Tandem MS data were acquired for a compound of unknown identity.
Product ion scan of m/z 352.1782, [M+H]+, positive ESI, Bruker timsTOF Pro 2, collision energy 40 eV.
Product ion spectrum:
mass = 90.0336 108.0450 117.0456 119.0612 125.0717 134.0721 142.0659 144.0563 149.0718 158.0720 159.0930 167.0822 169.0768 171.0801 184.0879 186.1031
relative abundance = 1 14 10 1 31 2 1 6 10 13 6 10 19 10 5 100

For [M+H]+ the neutral molecule weighs 352.1782 - 1.0073 = 351.1709.
Taking C19H21N5O2 from the 37 candidates at 10 ppm (+4.0 ppm error, RDBE 12).
The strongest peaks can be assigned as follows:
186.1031 C11H12N3+, loss of C8H10N2O2
169.0768 C11H9N2+, loss of C8H13N3O2
167.0822 C8H11N2O2+, loss of C11H11N3
158.0720 C9H8N3+, loss of C10H14N2O2
149.0718 C8H9N2O+, loss of C11H13N3O
144.0563 C8H6N3+, loss of C11H16N2O2
125.0717 C6H9N2O+, loss of C13H13N3O
117.0456 C7H5N2+, loss of C12H17N3O2
108.0450 C6H6NO+, loss of C13H16N4O
Identity: N-[(4-{[1-(3-cyano-4-methylpyridin-2-yl)pyrrolidin-3-yl]oxy}pyridin-2-yl)methyl]acetamide, C19H21N5O2, structure CC(=O)NCc1cc(OC2CCN(c3nccc(C)c3C#N)C2)ccn1.
